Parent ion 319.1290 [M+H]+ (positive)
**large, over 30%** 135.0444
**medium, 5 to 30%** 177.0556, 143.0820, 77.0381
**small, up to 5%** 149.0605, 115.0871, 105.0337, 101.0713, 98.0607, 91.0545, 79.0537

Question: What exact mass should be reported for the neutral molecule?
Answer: 318.1216
Question: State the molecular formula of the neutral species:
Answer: C16H18N2O5
Question: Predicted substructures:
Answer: amide; imide; benzene ring
Question: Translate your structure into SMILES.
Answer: CCN(C(=O)CCc1ccc2c(c1)OCO2)C1CC(=O)NC1=O
Question: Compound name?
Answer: 3-(1,3-dioxaindan-5-yl)-N-(2,5-dioxopyrrolidin-3-yl)-N-ethylpropanamide
Question: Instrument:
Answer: Bruker timsTOF Pro 2
Question: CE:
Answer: stepped 20/40/60 eV
Question: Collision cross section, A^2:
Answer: 171.7
